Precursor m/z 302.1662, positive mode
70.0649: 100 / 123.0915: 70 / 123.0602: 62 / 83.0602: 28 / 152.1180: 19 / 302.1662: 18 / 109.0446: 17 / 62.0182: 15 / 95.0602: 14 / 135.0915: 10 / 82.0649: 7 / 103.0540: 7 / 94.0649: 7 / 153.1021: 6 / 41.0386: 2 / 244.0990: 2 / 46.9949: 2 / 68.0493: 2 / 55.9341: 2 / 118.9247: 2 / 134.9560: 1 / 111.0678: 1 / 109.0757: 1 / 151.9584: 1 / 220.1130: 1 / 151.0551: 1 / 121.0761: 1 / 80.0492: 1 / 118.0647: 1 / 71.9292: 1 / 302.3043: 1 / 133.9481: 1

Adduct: [M+H]+
Candidate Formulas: C17H20FN3O (-0.4 ppm), C9H22ClF2N7 (-1.3 ppm), C14H21F2N3O2 (-4.2 ppm), C10H17F2N9 (+4.7 ppm); 9 CHNOPSFCl formulas within 5 ppm
Formula: C17H20FN3O
Groups: amide, benzene ring, imidazole, aryl fluoride
Name: 3-(2-fluorophenyl)-1-{3-[(2-methyl-1H-imidazol-1-yl)methyl]azetidin-1-yl}propan-1-one
Smiles: C(=O)(CCc1ccccc1F)N1CC(Cn2ccnc2C)C1
Instrument: Orbitrap ID-X
Collision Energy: NCE 45
